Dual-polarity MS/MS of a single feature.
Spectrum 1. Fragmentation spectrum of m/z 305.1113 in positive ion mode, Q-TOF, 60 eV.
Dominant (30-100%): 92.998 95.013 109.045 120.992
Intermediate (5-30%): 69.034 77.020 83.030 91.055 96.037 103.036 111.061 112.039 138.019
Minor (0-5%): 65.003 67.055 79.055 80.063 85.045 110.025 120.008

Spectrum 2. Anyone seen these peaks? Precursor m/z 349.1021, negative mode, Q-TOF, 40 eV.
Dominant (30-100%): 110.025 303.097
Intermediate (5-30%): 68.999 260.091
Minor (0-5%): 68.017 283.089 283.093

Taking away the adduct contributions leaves 304.1040 from 305.1113 as [M+H]+, 304.1039 from 349.1021 as [M+HCOO]-.
formula: C13H15F3N2O3
fragments: from the [M+H]+ precursor, 120.992 C6HO3+, 111.061 C7H8F+, 109.045 C7H6F+, 95.013 C5H3O2+, 92.998 C5HO2+
smiles: NC(=O)c1cc(C(=O)NC2CCCC(C(F)(F)F)C2)co1
